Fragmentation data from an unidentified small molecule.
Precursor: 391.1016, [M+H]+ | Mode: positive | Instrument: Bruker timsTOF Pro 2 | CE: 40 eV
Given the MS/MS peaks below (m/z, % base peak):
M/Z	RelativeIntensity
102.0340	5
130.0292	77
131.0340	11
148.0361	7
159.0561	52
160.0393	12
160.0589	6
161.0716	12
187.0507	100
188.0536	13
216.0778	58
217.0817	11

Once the [M+H]+ adduct is accounted for, M = 391.1016 - 1.0073 = 390.0943 Da.
formula_candidates=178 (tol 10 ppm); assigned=C18H13F3N4O3; error=+0.9 ppm; rdbe=13
Main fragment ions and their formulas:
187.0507 C10H7N2O2+, loss of C8H7F3N2O
148.0361 C6H5F3N+, loss of C12H9N3O3
130.0292 C8H4NO+, loss of C10H10F3N3O2
What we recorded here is 2-[(3-methyl-4-oxo-3,4-dihydrophthalazin-1-yl)formamido]-N-(2,3,4-trifluorophenyl)acetamide, with formula C18H13F3N4O3 and SMILES c1(F)c(NC(=O)CNC(=O)c2nn(C)c(=O)c3ccccc23)ccc(F)c1F.
